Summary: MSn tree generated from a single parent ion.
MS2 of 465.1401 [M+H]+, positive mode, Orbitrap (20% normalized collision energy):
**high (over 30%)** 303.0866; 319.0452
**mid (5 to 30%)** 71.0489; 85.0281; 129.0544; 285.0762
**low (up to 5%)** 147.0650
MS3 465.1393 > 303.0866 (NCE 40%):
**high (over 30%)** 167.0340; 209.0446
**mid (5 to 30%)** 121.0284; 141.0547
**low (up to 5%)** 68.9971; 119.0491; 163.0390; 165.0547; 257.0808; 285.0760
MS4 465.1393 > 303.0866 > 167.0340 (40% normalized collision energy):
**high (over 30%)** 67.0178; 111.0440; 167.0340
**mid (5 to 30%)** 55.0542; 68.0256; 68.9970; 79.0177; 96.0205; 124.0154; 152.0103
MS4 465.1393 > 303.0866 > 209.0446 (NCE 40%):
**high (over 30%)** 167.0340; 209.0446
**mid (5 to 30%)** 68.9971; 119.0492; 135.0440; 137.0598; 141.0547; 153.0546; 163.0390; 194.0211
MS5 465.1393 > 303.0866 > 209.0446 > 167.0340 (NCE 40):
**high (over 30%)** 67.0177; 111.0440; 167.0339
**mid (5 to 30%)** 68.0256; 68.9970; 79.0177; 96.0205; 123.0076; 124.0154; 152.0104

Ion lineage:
C22H25O11+ -(C6H10O5)-> C16H15O6+ -(C8H8O2)-> C8H7O4+
C22H25O11+ -(C6H10O5)-> C16H15O6+ -(C6H6O)-> C10H9O5+ -(C2H2O)-> C8H7O4+
Proposed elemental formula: C22H24O11. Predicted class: Organooxygen compounds / Carbohydrates and carbohydrate conjugates. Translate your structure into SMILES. COc1cc(O)c2c(=O)cc(C3(O)C=CC(OC4OC(CO)C(O)C(O)C4O)C=C3)oc2c1.
